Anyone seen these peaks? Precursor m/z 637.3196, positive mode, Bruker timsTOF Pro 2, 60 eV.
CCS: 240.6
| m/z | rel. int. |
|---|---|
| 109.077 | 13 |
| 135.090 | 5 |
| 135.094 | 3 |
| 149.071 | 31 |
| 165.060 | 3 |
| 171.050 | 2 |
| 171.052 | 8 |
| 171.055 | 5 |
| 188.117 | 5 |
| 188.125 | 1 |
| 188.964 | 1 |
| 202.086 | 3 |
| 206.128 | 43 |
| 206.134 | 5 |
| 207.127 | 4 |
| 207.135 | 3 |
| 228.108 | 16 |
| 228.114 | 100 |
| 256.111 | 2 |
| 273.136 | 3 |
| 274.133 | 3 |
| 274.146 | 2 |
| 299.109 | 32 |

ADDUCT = [2M+Na]+
FORMULA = C14H21N5O3
FRAGMENTS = 206.128 C11H16N3O+, 188.117 C9H15N3Na+, 171.055 C10H7N2O+, 171.052 C8H8N2NaO+, 149.071 C8H9N2O+, 109.077 C6H9N2+
SMILES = CNC(=O)NC(=O)C(C)N(C)CC(=O)Nc1cccc(C)n1
